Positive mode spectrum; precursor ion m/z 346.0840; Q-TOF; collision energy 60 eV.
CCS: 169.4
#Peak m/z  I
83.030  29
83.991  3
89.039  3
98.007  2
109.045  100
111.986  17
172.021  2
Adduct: [M+H]+
Formula: C14H14F3N3O2S
Smiles: CN(Cc1ccccc1OC(F)(F)F)C(=O)c1csc(CN)n1
